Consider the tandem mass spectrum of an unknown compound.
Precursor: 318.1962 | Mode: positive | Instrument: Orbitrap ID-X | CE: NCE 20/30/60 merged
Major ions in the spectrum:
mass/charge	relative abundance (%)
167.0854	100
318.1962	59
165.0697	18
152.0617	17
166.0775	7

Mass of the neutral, [M+H]+ basis: 318.1962 - 1.0073 = 317.1889 Da
Accurate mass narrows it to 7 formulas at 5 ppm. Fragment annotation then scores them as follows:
C13H24F5N3 -0.4 ppm, 0%
C11H21F2N9 +0.4 ppm, 100%
C21H23N3 -0.9 ppm, 100%
C18H24FN3O -4.5 ppm, 88%
Candidate C21H23N3 preferred (-0.9 ppm, RDBE 12); candidates such as C11H21F2N9 achieve the same coverage only with more heteroatom kinds.
MS2 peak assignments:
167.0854 C13H11+, loss of C8H13N3
166.0775 C13H10+, loss of C8H14N3
165.0697 C13H9+, loss of C8H15N3
The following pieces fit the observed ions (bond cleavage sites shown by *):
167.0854 *C(c1ccccc1)c1ccccc1
166.0775 *C(c1ccccc1)c1ccccc1
165.0697 *C(c1ccccc1)c1ccccc1
Conclusion: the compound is Cc1cnn(CC2CN(C(c3ccccc3)c3ccccc3)C2)c1, formula C21H23N3.
